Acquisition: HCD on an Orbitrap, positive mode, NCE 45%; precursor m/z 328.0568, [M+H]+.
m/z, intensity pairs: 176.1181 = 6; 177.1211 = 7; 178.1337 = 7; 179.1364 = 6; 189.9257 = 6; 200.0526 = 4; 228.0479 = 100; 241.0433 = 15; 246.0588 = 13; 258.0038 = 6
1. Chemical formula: C16H13N3OS2
2. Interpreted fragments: 258.0038 C13H8NOS2+, 241.0433 C13H9N2OS+
3. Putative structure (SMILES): C1Sc2nc3cc(-c4ccc(C)cc4)sc3c(=O)n2N=C1C
